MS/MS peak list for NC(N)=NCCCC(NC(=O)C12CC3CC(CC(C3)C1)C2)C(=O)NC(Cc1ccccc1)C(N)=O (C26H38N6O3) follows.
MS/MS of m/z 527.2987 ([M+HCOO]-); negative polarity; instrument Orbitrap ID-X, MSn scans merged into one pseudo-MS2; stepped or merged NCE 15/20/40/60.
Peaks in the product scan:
130.098	4.4
178.123	5.5 "C11H16NO-"
242.129	8.7 "C14H16N3O-"
259.155	2.9
272.139	6.8 "C15H18N3O2-"
275.175	2.0
292.202	23.8 "C16H26N3O2-"
330.205	4.4
421.260	10.6 "C25H33N4O2-"
481.291	100.0 "C26H37N6O3-"
